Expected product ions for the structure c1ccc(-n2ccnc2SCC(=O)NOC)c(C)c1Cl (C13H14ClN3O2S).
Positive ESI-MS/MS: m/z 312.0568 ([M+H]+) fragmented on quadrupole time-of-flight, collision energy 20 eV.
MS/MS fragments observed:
164.0267   0.290 | 178.0424   0.735 | 191.0375   0.144 | 202.0570   0.121 | 204.0462   0.043 | 222.0023   0.022 | 223.0094   0.032 | 224.0175   0.106 | 237.0252   0.757 | 265.0204   1.000 | 280.0313   0.201 | 312.0572   0.585.
